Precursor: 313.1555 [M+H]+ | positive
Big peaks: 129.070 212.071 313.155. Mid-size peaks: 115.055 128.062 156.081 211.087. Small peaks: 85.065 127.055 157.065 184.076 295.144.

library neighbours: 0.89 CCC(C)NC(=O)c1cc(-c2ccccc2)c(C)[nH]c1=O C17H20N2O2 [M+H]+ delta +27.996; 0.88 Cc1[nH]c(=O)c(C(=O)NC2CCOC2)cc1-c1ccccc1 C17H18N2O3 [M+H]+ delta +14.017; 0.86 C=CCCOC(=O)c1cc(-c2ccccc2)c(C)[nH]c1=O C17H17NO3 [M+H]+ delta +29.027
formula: C18H20N2O3
fragments: 295.144 C18H19N2O2+, 212.071 C13H10NO2+, 211.087 C13H11N2O+, 184.076 C12H10NO+, 156.081 C11H10N+
smiles: c1(C)[nH]c(=O)c(C(=O)NCC2CCCO2)cc1-c1ccccc1
instrument: Bruker timsTOF Pro 2
collision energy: 20/40/60 eV combined
ccs: 177.7
